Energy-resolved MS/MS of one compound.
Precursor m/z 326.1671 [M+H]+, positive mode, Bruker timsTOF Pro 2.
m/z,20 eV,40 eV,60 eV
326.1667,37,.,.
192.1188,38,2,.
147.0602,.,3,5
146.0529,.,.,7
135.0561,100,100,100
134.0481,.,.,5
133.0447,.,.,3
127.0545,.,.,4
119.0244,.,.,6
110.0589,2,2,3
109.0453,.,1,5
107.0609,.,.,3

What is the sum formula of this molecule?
C19H20FN3O
Connectivity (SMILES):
Cc1cc(NC(=O)N2CCC(=Cc3ccccc3F)CC2)ccn1
